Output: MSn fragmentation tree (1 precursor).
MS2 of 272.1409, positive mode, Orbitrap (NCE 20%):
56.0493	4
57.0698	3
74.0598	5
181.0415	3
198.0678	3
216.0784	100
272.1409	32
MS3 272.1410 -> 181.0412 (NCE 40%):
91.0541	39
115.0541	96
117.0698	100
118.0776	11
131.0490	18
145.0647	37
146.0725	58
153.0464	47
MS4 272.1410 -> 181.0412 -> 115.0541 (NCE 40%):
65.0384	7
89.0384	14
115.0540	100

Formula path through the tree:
C14H23ClNO2+ -(C4H13NO)-> C10H10ClO+ -(CH3ClO)-> C9H7+
Question: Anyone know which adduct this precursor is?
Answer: [M+H]+
Question: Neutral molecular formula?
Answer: C14H22ClNO2
Question: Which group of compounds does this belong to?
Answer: Benzenoids > Phenol ethers
Question: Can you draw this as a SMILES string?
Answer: Cc1ccc(Cl)c(OCC(O)CNC(C)(C)C)c1
Question: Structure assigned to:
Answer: Bupranolol
